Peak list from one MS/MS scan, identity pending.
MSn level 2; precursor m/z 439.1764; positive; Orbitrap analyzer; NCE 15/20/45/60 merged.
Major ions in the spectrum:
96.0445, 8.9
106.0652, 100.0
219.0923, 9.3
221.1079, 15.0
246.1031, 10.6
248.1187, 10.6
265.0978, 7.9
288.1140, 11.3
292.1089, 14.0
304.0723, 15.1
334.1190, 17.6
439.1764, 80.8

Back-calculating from [M+H]+, 439.1764 - 1.0073 yields a neutral mass of 438.1691 Da.
For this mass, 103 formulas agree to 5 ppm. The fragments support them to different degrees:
C26H22N4O3 -0.2 ppm, 100%
C19H22N10OS -1.7 ppm, 100%
C21H23ClN8O +1.8 ppm, 100%
Candidate C26H22N4O3 preferred (-0.2 ppm, RDBE 18); candidates such as C19H22N10OS achieve the same coverage only with more heteroatom kinds.
Explained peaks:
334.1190 C19H16N3O3+, loss of C7H7N
292.1089 C17H14N3O2+, loss of C9H9NO
288.1140 C18H14N3O+, loss of C8H9NO2
221.1079 C15H13N2+, loss of C11H10N2O3
219.0923 C15H11N2+, loss of C11H12N2O3
106.0652 C7H8N+, loss of C19H15N3O3
96.0445 C5H6NO+, loss of C21H17N3O2
Here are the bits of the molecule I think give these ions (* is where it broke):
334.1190 *n1cc(-c2ccc(C(=O)O)cc2)c2ncc(-c3c(C)noc3C)cc21
288.1140 *c1ccc(-c2cn(*)c3cc(-c4c(C)noc4C)cnc23)cc1
106.0652 *C(C)c1ccccn1
96.0445 *c1c(C)noc1C
Best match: Cc1noc(C)c1-c1cnc2c(-c3ccc(C(=O)O)cc3)cn(C(C)c3ccccn3)c2c1 [C26H22N4O3]
Note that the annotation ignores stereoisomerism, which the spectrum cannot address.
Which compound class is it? Substituted pyrroles
